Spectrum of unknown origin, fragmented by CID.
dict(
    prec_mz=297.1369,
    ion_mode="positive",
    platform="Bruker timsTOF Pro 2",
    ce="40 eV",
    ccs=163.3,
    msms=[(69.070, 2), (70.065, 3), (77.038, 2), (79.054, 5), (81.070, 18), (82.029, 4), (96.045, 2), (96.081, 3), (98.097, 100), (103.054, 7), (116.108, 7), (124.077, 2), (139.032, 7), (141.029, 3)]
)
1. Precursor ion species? [M+H]+
2. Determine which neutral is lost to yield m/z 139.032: C7H14N2O2
3. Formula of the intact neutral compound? C15H21ClN2O2
4. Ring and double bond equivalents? 6
5. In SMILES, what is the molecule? C(CNC(=O)N1CC(C)CC(O)C1)c1cccc(Cl)c1
